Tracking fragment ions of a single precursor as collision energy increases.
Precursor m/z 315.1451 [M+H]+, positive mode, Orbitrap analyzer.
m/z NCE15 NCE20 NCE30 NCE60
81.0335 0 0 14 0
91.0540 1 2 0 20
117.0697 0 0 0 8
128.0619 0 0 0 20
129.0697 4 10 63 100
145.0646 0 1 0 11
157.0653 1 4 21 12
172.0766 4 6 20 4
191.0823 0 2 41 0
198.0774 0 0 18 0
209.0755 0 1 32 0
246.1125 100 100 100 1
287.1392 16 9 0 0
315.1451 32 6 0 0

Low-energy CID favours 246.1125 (C14H16NO3+), whereas high-energy CID favours 129.0697 (C10H9+).
Question: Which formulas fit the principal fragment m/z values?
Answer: 246.1125 C14H16NO3+; 172.0766 C11H10NO+; 157.0653 C11H9O+; 145.0646 C10H9O+; 129.0697 C10H9+; 128.0619 C10H8+; 91.0540 C7H7+; 81.0335 C5H5O+
Question: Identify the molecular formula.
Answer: C16H18N4O3
Question: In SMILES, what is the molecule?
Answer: O=C(O)C1CN(C(=O)CCn2ccnn2)CC1c1ccccc1
